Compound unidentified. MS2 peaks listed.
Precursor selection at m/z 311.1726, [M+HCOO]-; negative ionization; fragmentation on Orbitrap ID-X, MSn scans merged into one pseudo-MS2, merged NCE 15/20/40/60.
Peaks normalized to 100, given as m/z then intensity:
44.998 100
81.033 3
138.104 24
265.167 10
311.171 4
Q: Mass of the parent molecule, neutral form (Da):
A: 266.1743
Q: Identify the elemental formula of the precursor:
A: C14H23N4O4-
Q: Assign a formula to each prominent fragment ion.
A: 265.167 C13H21N4O2-; 138.104 C7H12N3-; 81.033 C3H3N3-
Q: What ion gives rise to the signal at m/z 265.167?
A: C13H21N4O2-
Q: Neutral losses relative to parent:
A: CH2O2 (formic acid from the adduct) to 265.167
Q: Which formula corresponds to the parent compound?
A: C13H22N4O2
Q: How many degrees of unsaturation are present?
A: 5
Q: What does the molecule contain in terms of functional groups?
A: urea, pyrazole
Q: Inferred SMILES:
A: CC(C)Cn1cc(NC(=O)NC2(C)CCOC2)cn1
